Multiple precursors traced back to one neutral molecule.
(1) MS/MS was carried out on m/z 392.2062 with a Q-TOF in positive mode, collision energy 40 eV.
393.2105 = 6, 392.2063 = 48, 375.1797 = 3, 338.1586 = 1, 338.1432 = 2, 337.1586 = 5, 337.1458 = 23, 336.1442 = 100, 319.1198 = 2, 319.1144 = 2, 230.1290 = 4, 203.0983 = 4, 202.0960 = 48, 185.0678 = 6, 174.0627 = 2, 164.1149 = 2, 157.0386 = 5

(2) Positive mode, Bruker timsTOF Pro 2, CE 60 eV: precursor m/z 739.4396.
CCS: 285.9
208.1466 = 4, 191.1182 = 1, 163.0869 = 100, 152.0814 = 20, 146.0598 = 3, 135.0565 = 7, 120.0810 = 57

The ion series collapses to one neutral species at 369.2170 from 392.2062 as [M+Na]+; 369.2162 from 739.4396 as [2M+H]+.
Question: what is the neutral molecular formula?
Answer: C20H27N5O2
Question: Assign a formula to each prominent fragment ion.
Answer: from the [2M+H]+ precursor, 163.0869 C9H11N2O+, 152.0814 C7H10N3O+, 135.0565 C7H7N2O+, 120.0810 C8H10N+
Question: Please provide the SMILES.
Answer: CC(NC(=O)c1cc(C2CC2)nn1C(C)(C)C)c1ccc(NC(N)=O)cc1
